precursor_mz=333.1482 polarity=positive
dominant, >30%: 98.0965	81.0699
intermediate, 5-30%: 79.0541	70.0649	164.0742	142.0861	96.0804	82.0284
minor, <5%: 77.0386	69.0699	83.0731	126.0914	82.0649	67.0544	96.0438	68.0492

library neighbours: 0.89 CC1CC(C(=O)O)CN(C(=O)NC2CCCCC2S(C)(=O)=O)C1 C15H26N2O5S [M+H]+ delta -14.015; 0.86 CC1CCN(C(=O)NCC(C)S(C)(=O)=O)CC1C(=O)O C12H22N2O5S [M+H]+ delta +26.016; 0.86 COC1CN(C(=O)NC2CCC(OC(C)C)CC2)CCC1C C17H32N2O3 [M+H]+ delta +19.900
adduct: [M+H]+
formula: C14H24N2O5S
fragments: 98.0965 C6H12N+; 81.0699 C6H9+; 79.0541 C6H7+
smiles: CC1CC(C(=O)O)CN(C(=O)NCC2CCCCS2(=O)=O)C1
instrument: Bruker timsTOF Pro 2
collision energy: 60 eV
ccs: 170.8
